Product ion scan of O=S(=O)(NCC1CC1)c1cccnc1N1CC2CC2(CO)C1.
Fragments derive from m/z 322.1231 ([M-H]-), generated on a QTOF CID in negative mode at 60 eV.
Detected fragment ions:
1) 63.963 Th / 100
2) 64.971 Th / 53
3) 78.036 Th / 5
4) 80.049 Th / 3
5) 93.046 Th / 74
6) 106.068 Th / 3
7) 107.049 Th / 3
8) 108.034 Th / 3
9) 108.051 Th / 3
10) 118.040 Th / 29
11) 134.026 Th / 3
12) 134.029 Th / 5
13) 135.036 Th / 3
14) 140.004 Th / 3
15) 157.005 Th / 5
16) 157.011 Th / 3
17) 157.076 Th / 5
18) 158.074 Th / 3
19) 159.092 Th / 7
20) 182.000 Th / 2
Collision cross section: 171.8
